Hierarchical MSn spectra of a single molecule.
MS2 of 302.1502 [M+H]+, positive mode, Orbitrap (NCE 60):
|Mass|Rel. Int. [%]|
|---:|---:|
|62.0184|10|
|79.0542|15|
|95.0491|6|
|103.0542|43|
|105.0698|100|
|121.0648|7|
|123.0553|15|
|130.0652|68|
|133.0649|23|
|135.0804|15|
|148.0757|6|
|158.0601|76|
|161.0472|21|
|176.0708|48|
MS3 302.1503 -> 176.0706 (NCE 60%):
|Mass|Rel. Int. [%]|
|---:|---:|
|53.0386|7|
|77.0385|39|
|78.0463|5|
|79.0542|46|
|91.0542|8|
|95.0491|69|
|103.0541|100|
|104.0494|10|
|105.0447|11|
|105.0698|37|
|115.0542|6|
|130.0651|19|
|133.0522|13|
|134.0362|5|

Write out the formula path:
C16H20N3O3+ -(C6H10N2O)-> C10H10NO2+
Question: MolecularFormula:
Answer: C16H19N3O3
Question: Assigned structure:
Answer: CCc1onc(C)c1NC(=O)N1CCc2ccc(O)cc2C1
